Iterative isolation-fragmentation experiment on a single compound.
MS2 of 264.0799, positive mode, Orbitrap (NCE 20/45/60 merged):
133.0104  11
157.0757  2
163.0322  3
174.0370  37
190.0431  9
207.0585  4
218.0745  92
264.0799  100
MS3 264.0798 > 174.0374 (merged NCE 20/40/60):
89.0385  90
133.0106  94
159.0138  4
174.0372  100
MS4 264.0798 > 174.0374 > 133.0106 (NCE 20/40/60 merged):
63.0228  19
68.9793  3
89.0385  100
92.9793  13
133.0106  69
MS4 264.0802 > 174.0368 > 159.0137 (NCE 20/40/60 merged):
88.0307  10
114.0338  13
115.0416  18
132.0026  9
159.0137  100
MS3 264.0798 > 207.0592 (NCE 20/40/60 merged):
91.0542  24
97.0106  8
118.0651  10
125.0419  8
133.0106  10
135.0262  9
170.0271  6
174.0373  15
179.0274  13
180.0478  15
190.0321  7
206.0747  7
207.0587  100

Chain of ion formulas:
C12H14N3O2S+ -(C2H6N2O2)-> C10H8NS+ -(C2H3N)-> C8H5S+
C12H14N3O2S+ -(C2H6N2O2)-> C10H8NS+ -(CH3)-> C9H5NS+
C12H14N3O2S+ -(C2H3NO)-> C10H11N2OS+
adduct	[M+H]+
formula	C12H13N3O2S
smiles	C1CCCc2sc3ncnc(NCC(=O)O)c3c21
